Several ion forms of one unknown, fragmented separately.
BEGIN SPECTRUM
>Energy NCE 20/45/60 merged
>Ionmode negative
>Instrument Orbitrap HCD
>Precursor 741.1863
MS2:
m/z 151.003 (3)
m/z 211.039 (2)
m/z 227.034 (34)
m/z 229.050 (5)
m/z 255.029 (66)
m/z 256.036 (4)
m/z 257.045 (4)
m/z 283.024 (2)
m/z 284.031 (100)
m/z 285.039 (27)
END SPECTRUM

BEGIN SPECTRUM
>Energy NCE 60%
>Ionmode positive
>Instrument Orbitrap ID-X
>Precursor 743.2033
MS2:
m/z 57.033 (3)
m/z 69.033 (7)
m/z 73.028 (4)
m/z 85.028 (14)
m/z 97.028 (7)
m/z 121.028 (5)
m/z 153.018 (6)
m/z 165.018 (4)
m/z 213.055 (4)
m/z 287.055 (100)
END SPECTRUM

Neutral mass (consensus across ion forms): 742.1936 from 741.1863 as [M-H]-, 742.1960 from 743.2033 as [M+H]+
Elemental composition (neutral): C32H38O20
Base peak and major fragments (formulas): from the [M-H]- precursor, 285.039 C15H9O6-; 284.031 C15H8O6-; 257.045 C14H9O5-; 256.036 C14H8O5-; 255.029 C14H7O5-
In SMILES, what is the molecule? O=c1c(OC2OC(CO)C(O)C(OC3OC(CO)C(O)C(O)C3OC3OCC(O)C(O)C3O)C2O)c(-c2ccc(O)cc2)oc2cc(O)cc(O)c12
